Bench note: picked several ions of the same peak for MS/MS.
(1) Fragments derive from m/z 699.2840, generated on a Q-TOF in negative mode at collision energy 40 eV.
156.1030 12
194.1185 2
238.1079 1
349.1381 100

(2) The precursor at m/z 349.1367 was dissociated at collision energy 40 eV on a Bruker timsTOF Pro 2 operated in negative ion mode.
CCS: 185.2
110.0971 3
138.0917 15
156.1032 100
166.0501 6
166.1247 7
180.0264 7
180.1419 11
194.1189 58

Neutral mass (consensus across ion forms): 350.1456 from 699.2840 as [2M-H]-, 350.1440 from 349.1367 as [M-H]-
{"formula": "C15H21F3N2O4", "fragments": "from the [M-H]- precursor, 194.1189 C11H16NO2-, 166.0501 C8H8NO3-, 156.1032 C8H14NO2-, 138.0917 C8H12NO-, 110.0971 C7H12N-", "smiles": "O=C(O)CCC1CCCCN1C(=O)C1CC(=O)N(CC(F)(F)F)C1"}
